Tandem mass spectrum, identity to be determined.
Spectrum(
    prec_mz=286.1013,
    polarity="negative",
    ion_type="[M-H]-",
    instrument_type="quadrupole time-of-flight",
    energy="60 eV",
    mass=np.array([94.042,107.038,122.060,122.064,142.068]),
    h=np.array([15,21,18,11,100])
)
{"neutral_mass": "287.1081", "precursor_ion": "C12H14F2N3O3-", "fragments": "142.068 C7H9FNO-, 122.060 C7H8NO-", "formula": "C12H15F2N3O3", "rdbe": "6", "groups": "carboxylic acid; amide; pyrazole", "smiles": "O=C(O)Cn1ccc(NC(=O)C2CCC(F)(F)CC2)n1"}
